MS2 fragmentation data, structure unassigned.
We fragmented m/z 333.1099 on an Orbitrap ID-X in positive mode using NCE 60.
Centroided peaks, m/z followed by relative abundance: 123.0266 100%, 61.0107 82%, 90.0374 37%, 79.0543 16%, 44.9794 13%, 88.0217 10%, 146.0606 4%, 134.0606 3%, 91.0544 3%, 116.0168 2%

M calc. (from [M+H]+): 333.1099 - 1.0073 = 332.1026 Da
41 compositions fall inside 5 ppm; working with C17H20N2OS2 (+2.8 ppm; RDBE 9).
Which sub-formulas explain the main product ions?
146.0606 C9H8NO+, loss of C8H13NS2
134.0606 C8H8NO+, loss of C9H13NS2
123.0266 C7H7S+, loss of C10H14N2OS
90.0374 C3H8NS+, loss of C14H13NOS
88.0217 C3H6NS+, loss of C14H15NOS
79.0543 C6H7+, loss of C11H14N2OS2
61.0107 C2H5S+, loss of C15H16N2OS
44.9794 CHS+, loss of C16H20N2OS
Bond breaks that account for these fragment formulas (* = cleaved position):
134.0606 *C(=O)Nc1ccccc1C
123.0266 *CCC(*)c1cccs1
79.0543 *c1ccccc1*
Our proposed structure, Cc1ccccc1NC(=O)N1CCSC(c2cccs2)CC1, matches the formula C17H20N2OS2.
Alternative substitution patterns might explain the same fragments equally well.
